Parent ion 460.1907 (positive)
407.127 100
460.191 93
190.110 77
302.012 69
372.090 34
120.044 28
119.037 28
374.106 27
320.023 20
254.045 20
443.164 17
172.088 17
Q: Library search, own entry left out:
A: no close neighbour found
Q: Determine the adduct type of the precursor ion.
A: [M+H]+
Q: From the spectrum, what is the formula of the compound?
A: C23H29N3O5S
Q: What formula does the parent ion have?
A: C23H30N3O5S+
Q: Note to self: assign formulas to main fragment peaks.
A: 443.164 C23H27N2O5S+, 374.106 C19H20NO5S+, 372.090 C19H18NO5S+, 302.012 C14H8NO5S+, 190.110 C11H14N2O+, 172.088 C12H12O+, 120.044 C7H6NO+, 119.037 C7H5NO+
Q: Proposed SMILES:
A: O(CCC(C)C)c1ccc(S(=O)(=O)Nc2ccc(C(=O)N3CCCC3)cc2)cc1C(N)=O
Q: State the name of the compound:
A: 2-(isopentyloxy)-5-{[4-(1-pyrrolidinylcarbonyl)anilino]sulfonyl}benzamide
Q: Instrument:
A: Orbitrap ID-X
Q: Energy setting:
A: merged NCE 20/30/60
